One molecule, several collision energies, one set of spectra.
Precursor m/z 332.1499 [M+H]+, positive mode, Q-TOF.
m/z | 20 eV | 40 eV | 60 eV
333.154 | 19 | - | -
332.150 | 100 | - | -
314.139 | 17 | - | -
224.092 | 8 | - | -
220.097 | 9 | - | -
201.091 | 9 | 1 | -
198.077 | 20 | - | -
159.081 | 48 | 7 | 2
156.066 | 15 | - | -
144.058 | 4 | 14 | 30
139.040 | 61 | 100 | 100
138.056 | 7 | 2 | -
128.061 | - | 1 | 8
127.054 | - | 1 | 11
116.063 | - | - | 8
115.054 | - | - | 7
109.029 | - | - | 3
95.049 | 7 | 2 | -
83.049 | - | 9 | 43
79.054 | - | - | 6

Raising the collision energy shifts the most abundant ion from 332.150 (C18H22NO5+) to 139.040 (C7H7O3+).
1. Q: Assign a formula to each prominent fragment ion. 314.139 C18H20NO4+, 198.077 C9H12NO4+, 159.081 C11H11O+, 156.066 C7H10NO3+, 144.058 C10H8O+, 139.040 C7H7O3+, 127.054 C10H7+, 83.049 C5H7O+
2. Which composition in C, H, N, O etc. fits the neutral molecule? C18H21NO5
3. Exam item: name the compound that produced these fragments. 1-[5-(hydroxymethyl)-3-methylfuran-2-carbonyl]-5-(3-methoxyphenyl)pyrrolidin-3-ol
4. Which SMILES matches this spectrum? COc1cccc(C2CC(O)CN2C(=O)c2oc(CO)cc2C)c1
